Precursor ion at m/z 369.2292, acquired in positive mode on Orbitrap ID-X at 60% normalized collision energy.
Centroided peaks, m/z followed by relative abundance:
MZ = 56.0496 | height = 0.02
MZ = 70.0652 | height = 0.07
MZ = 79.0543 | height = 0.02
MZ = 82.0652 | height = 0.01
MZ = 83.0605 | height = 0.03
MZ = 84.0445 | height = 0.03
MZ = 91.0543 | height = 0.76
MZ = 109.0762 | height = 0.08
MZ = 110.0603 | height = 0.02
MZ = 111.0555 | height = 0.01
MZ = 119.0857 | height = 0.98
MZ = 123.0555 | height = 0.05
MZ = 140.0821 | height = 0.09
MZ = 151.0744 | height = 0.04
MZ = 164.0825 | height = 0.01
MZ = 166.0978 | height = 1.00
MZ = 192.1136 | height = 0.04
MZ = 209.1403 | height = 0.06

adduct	[M+H]+
neutral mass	368.2212
precursor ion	C21H29N4O2+
formula	C21H28N4O2
groups	amide, methoxy, aniline nitrogen, benzene ring, piperazine, pyrimidine
smiles	COc1cc(C)nc(N2CCN(C(=O)CC(C)(C)c3ccccc3)CC2)n1
